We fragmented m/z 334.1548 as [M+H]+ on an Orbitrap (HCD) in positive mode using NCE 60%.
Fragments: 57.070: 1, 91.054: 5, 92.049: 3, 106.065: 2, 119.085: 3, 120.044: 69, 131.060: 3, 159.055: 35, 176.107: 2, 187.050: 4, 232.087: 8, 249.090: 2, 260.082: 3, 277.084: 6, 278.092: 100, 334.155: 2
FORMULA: C20H19N3O2
SMILES: C(CC)Cn1c(=O)c(-c2nc3ccccc3[nH]2)c(O)c2ccccc21
